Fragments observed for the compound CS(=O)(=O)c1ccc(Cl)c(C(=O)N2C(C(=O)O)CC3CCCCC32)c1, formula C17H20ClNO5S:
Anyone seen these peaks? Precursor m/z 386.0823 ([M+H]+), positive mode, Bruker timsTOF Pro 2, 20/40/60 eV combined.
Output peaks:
107.0864 = 2 C8H11+; 109.9925 = 3; 124.1128 = 2 C8H14N+; 137.9876 = 10; 141.0113 = 2 C7H6ClO+; 188.9778 = 4 C7H6ClO2S+; 216.9730 = 100 C8H6ClO3S+; 233.9995 = 5 C8H9ClNO3S+; 340.0772 = 63 C16H19ClNO3S+; 386.0834 = 20 C17H21ClNO5S+
CCS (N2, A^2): 185.4
